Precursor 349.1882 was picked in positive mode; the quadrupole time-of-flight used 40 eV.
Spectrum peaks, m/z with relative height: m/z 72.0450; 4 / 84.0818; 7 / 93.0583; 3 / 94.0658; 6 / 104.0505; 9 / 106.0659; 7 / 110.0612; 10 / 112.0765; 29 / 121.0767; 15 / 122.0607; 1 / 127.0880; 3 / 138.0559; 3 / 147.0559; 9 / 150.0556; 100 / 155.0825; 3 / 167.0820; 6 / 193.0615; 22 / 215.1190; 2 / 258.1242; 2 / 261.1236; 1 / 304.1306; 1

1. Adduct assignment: [M+H]+
2. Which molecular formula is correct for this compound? C17H24N4O4
3. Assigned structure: CN(C)C(=O)N1CCC(C(=O)NC(Cc2ccncc2)C(=O)O)CC1
